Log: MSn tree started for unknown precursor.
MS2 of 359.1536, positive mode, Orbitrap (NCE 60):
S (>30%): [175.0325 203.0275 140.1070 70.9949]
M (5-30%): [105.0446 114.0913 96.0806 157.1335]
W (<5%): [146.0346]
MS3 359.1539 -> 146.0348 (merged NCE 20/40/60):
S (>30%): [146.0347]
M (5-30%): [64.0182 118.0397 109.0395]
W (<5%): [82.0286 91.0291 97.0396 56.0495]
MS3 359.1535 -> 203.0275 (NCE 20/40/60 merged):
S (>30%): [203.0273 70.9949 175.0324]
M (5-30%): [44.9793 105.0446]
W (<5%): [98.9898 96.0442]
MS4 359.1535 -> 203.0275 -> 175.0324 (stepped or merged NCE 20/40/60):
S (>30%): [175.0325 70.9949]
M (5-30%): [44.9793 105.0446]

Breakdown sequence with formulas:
C18H23N4O2S+ -(C8H16N2O)-> C10H7N2OS+ -(CO)-> C9H7N2S+
adduct	[M+H]+
formula	C18H22N4O2S
smiles	O=C(Cc1csc(-c2ccccn2)n1)NCC1CN2CCCC2CO1
